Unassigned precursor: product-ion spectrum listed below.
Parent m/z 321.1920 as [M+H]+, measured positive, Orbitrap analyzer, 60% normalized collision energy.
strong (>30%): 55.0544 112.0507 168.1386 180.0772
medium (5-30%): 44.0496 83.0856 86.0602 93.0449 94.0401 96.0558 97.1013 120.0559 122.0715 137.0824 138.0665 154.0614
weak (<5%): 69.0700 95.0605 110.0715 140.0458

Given [M+H]+, one obtains M = 321.1920 - 1.0073 = 320.1847 Da.
Q: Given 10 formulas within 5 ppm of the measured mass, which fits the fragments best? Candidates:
C16H24N4O3 -0.4 ppm, 100%
C11H25ClN8O +2.3 ppm, 84%
C10H25N8O2P +2.9 ppm, 84%
Fragment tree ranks C16H24N4O3 first (-0.4 ppm, RDBE 7).
Explaining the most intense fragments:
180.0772 C8H10N3O2+, loss of C8H15NO
168.1386 C10H18NO+, loss of C6H7N3O2
137.0824 C6H9N4+, loss of C10H16O3
112.0507 C4H6N3O+, loss of C12H19NO2
86.0602 C4H8NO+, loss of C12H17N3O2
55.0544 C4H7+, loss of C12H18N4O3
44.0496 C2H6N+, loss of C14H19N3O3
Proposed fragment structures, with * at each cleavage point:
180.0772 *CCNc1ccnc(C(=O)OC)n1
168.1386 *CCNC(=O)CC1CCCCC1
137.0824 *NCCNc1ccnc(*)n1
86.0602 *CCNC(=O)C*
It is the C16H24N4O3 compound drawn as COC(=O)c1nccc(NCCNC(=O)CC2CCCCC2)n1.
